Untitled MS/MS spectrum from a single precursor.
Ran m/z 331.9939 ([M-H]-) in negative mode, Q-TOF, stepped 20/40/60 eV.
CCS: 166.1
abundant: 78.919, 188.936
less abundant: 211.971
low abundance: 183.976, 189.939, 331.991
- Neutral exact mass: 333.0012
- Determine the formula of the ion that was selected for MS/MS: C12H12BrFNO4-
- What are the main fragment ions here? 211.971 C8H7BrNO-, 188.936 C6H3BrFO-, 78.919 Br-
- m/z 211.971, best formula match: C8H7BrNO-
- Mass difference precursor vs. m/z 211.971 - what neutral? C4H5FO3
- Indicative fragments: 78.919 = bromide
- Molecular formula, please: C12H13BrFNO4
- Rings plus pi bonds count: 6
- Detected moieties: carboxylic acid; amide; benzene ring; aryl fluoride; aryl bromide
- Tentative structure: CN(CCC(=O)O)C(=O)COc1ccc(Br)cc1F
- Exam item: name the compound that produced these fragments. 3-[2-(4-bromo-2-fluorophenoxy)-N-methylacetamido]propanoic acid
